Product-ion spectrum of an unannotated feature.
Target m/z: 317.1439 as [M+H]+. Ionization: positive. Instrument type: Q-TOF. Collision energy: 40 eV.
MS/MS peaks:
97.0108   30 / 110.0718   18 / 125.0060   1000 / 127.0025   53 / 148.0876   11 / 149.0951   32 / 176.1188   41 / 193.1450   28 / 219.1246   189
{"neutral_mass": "316.1358", "precursor_ion": "C16H21N4OS+", "fragments": "219.1246 C11H15N4O+; 176.1188 C10H14N3+; 125.0060 C6H5OS+", "formula": "C16H20N4OS", "rdbe": "9", "groups": "amide; piperidine; thiophene", "smiles": "Cc1ccc(C(=O)N2CCC(c3nnc4n3CCC4)CC2)s1"}
